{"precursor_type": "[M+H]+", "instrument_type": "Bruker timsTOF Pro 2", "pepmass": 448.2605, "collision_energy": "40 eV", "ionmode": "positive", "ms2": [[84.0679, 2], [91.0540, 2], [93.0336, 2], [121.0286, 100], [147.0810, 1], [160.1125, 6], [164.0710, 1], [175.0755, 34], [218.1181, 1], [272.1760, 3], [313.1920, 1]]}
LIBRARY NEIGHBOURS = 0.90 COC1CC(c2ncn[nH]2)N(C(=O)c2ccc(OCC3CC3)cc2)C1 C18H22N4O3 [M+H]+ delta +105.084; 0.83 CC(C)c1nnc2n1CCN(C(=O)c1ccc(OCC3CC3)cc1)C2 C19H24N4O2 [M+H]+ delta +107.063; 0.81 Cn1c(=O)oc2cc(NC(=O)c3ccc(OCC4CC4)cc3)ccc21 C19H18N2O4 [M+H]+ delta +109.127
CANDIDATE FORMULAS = C24H40ClF2NS (-1.3 ppm), C15H37N5O10 (-1.8 ppm), C27H33N3O3 (+2.3 ppm), C22H31F2N7O (-5.8 ppm), C20H36F2N5O2P (-9.5 ppm); 93 CHNOPSFCl formulas within 10 ppm
FORMULA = C27H33N3O3
PRECURSOR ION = C27H34N3O3+
FRAGMENTS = 175.0755 C11H11O2+, 160.1125 C11H14N+, 121.0286 C7H5O2+
RDBE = 13
SMILES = C(=O)(c1ccc(OCC2CC2)cc1)N1CCN(C2CCCN(Cc3ccccc3)C2=O)CC1
